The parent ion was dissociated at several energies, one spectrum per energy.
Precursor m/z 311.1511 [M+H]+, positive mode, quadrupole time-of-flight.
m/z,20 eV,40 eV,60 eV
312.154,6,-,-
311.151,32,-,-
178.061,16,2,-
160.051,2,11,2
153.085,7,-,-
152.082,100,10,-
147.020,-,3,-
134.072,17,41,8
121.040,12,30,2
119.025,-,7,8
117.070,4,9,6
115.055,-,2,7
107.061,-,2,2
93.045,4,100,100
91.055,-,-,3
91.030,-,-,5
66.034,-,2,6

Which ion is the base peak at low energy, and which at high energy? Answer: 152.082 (C7H10N3O+) and 93.045 (C5H5N2+), respectively.
Fragments: 178.061 C8H8N3O2+; 160.051 C8H6N3O+; 152.082 C7H10N3O+; 134.072 C7H8N3+; 121.040 C6H5N2O+; 93.045 C5H5N2+
Formula: C17H18N4O2
Smiles: CNC(=O)c1cccc(NC(=O)NC2Cc3ccccc3C2)n1
Name: 6-{[(2,3-dihydro-1H-inden-2-yl)carbamoyl]amino}-N-methylpyridine-2-carboxamide
